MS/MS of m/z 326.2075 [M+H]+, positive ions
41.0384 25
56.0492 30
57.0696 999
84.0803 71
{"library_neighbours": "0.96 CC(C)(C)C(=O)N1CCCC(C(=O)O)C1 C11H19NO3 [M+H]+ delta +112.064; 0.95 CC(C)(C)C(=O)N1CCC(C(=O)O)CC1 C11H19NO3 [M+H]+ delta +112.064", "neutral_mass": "325.2002", "formula": "C16H27N3O4", "diagnostic_ions": "84.0803 = tetrahydropyridinium (piperidine type); 57.0696 = butyl cation", "groups": "amide, imide, methoxy, urea, piperidine", "smiles": "COCCN1C(=O)CN(C2CCN(C(=O)C(C)(C)C)CC2)C1=O", "name": "1-[1-(2,2-dimethylpropanoyl)piperidin-4-yl]-3-(2-methoxyethyl)imidazolidine-2,4-dione", "instrument": "Orbitrap ID-X", "collision_energy": "NCE 60"}
